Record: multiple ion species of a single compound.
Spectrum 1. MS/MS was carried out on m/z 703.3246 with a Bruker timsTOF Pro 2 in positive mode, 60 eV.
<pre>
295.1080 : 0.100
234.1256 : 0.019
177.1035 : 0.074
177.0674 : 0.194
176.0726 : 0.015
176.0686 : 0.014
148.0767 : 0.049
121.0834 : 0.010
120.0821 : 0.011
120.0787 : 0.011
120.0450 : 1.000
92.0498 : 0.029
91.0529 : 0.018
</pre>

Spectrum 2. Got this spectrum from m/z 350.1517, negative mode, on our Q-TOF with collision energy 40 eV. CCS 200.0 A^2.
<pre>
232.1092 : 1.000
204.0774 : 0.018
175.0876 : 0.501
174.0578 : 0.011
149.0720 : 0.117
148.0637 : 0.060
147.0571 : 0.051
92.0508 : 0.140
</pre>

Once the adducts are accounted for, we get 351.1587 from 703.3246 as [2M+H]+, 351.1590 from 350.1517 as [M-H]-.
Formula: C20H21N3O3
Fragments: from the [2M+H]+ precursor, 295.1080 C17H15N2O3+, 177.1035 C10H13N2O+, 177.0674 C9H9N2O2+, 148.0767 C9H10NO+, 120.0450 C7H6NO+
Smiles: N(C(=O)CNC(=O)Cc1ccccc1)c1ccc(C(=O)NC2CC2)cc1
